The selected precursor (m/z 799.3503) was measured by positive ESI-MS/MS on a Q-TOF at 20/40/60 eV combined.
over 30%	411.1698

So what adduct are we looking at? [2M+Na]+
Neutral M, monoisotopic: 388.1798
Molecular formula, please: C21H25FN2O4
